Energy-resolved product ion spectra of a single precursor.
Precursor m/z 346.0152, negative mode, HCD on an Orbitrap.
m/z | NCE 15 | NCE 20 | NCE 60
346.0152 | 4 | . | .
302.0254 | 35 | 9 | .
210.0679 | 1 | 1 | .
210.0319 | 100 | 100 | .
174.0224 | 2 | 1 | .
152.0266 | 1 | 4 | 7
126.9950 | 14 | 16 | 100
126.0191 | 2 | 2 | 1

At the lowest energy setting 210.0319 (C10H9ClNO2-) is the base peak; at the highest, 126.9950 (C6H4ClO-) is.
Adduct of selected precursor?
[M-H]-
Formula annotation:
C13H14ClNO6S
SMILES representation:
O=C(O)C1CS(=O)(=O)CCN1C(=O)COc1ccccc1Cl
